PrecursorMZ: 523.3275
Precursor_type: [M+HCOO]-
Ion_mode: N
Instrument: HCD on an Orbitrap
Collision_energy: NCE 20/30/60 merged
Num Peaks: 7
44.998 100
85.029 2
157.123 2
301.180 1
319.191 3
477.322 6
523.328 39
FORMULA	C28H46O6
CLASS	Lipids and lipid-like molecules > Steroids and steroid derivatives > Bile acids, alcohols and derivatives
GROUPS	ketone, alcohol, steroid-type tetracycle
SMILES	C1(=O)C=C2C(CCC3(C)C(C(C)(O)C(O)CC(C)C(C)C)CCC23O)C2(C)CC(O)C(O)CC12
REPORTED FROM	Polyporus umbellatus
